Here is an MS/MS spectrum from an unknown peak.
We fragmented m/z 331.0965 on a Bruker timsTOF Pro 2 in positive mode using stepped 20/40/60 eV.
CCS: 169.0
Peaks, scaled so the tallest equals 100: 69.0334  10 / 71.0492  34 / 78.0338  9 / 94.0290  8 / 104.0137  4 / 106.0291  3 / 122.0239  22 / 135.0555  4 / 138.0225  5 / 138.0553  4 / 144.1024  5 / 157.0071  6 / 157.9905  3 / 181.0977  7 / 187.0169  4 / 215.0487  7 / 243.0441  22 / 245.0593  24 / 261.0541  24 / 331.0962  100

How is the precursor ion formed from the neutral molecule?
[M+H]+
Enter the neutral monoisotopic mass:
330.0886
Assign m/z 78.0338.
C5H4N+
Neutral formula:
C13H18N2O6S
Contained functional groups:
carboxylic acid; sulfonamide; pyridine
Annotation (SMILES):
CC(COC1CCOC1)NS(=O)(=O)c1ccc(C(=O)O)nc1
Which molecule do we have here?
5-{[1-(oxolan-3-yloxy)propan-2-yl]sulfamoyl}pyridine-2-carboxylic acid
